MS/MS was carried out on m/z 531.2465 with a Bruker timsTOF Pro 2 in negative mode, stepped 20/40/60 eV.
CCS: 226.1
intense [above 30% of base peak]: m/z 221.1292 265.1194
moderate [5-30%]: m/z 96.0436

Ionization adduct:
[2M-H]-
Anyone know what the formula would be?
C13H18N2O4
Determine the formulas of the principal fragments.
265.1194 C13H17N2O4-, 221.1292 C12H17N2O2-, 96.0436 C5H6NO-
How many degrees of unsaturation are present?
6
Annotated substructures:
carboxylic acid; amide; piperidine
Connectivity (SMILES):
Cc1noc(C)c1C(=O)N1CC(C(=O)O)CCC1C
Name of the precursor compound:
1-(3,5-dimethyl-1,2-oxazole-4-carbonyl)-6-methylpiperidine-3-carboxylic acid
